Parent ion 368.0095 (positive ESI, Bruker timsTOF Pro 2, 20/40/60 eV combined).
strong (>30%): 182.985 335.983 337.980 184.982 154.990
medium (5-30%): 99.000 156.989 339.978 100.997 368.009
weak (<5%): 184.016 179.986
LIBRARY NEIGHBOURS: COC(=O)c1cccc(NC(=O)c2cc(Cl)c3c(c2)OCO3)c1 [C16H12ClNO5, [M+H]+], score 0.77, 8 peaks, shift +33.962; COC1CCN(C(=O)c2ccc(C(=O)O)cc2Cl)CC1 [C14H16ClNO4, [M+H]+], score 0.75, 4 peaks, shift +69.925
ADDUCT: [M+H]+
NEUTRAL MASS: 367.0014
FORMULA: C16H11Cl2NO5
FRAGMENTS: 335.983 C15H8Cl2NO4+; 184.016 C8H7ClNO2+; 182.985 C8H4ClO3+; 179.986 C8H3ClNO2+; 154.990 C7H4ClO2+; 99.000 C5H4Cl+
SMILES: COC(=O)c1cc(NC(=O)c2cc(Cl)c3c(c2)OCO3)ccc1Cl
